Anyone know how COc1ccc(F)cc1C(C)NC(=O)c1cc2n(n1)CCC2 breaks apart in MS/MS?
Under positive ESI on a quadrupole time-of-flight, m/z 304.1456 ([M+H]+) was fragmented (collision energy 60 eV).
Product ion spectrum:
77.0388;56 (C6H5+)
101.0387;9 (C8H5+)
103.0543;77 (C8H7+)
109.0451;38 (C7H6F+)
135.0555;100 (C7H7N2O+)
137.0399;13 (C8H6FO+)
138.0478;71
153.0716;8 (C9H10FO+)
Ion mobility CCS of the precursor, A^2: 172.2
